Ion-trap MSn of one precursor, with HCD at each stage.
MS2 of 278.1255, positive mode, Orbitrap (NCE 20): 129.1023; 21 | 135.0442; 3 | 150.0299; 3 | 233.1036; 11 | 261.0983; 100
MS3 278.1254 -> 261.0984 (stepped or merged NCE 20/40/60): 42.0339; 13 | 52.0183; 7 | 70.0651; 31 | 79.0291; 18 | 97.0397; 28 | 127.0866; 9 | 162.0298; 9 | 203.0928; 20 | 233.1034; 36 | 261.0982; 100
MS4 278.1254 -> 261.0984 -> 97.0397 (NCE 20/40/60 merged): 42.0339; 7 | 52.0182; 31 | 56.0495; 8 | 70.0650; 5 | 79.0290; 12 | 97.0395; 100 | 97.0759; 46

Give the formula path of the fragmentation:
C12H16N5O3+ -(H3N)-> C12H13N4O3+ -(C8H8N2O2)-> C4H5N2O+
ADDUCT: [M+H]+
FORMULA: C12H15N5O3
SMILES: CC1CN(C(=O)c2nccnc2C(N)=O)CC(=O)N1C
